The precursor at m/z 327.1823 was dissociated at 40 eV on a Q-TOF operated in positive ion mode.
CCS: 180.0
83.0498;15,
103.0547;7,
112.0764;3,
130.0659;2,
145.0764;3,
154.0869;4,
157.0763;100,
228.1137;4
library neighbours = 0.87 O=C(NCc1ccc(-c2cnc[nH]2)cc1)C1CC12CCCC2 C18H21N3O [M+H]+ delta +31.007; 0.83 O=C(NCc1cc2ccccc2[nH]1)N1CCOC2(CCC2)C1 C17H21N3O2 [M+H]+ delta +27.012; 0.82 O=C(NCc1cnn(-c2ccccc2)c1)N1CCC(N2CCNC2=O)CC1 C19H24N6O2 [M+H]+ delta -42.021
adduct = [M+H]+
formula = C18H22N4O2
smiles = c1nc(CNC(=O)CCNC(=O)C2CC2C)[nH]c1-c1ccccc1
